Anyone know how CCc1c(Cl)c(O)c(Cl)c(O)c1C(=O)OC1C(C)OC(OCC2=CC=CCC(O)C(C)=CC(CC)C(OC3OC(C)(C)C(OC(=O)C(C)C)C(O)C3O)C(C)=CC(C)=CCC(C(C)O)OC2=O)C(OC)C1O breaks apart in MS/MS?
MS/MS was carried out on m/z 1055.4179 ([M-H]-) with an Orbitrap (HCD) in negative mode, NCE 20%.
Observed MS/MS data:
• 230.961 : 1.00
• 248.972 : 0.42
• 409.044 : 0.18
